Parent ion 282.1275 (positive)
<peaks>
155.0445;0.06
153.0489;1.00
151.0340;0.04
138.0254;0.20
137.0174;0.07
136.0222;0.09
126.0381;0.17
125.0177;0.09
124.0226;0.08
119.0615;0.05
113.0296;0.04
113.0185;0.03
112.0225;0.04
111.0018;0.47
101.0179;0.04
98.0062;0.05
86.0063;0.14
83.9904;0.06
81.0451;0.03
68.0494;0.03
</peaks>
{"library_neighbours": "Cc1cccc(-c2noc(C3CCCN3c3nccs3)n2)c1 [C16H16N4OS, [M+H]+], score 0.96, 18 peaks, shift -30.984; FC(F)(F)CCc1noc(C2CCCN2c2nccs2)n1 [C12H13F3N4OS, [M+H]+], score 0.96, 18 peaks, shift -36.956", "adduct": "[M+H]+", "neutral_mass": "281.1198", "candidate_formulas": "C13H19N3O2S (+1.5 ppm), C10H17F6NO (-4.3 ppm), C11H24NO3PS (-4.4 ppm), C10H17F2N3O4 (+5.4 ppm), C13H16FN3O3 (+9.4 ppm); 20 CHNOPSFCl formulas within 10 ppm", "formula": "C13H19N3O2S", "fragments": "153.0489 C7H9N2S+, 138.0254 C6H6N2S+, 136.0222 C7H6NS+, 126.0381 C6H8NS+, 125.0177 C5H5N2S+, 124.0226 C6H6NS+, 111.0018 C4H3N2S+, 86.0063 C3H4NS+", "smiles": "n1ccsc1N1CCCC1C(=O)NC1CCOCC1", "instrument": "Bruker timsTOF Pro 2", "collision_energy": "60 eV", "ccs": "165.5"}
